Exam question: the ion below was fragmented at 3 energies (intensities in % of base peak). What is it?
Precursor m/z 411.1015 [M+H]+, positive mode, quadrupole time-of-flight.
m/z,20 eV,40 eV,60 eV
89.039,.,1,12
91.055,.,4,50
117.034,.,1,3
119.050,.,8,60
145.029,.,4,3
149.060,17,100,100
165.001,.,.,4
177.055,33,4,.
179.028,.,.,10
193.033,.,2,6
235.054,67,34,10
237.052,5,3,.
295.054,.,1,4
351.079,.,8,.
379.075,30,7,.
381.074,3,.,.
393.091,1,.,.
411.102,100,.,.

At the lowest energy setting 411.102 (C21H19N2O5S+) is the base peak; at the highest, 149.060 (C9H9O2+) is.
1. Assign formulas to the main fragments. 379.075 C20H15N2O4S+, 179.028 C8H7N2OS+, 177.055 C10H9O3+, 149.060 C9H9O2+, 119.050 C8H7O+, 91.055 C7H7+, 89.039 C7H5+
2. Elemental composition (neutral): C21H18N2O5S
3. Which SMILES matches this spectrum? COC(=O)Cc1ccccc1C(=O)Nc1nc(-c2ccc3c(c2)OCCO3)cs1
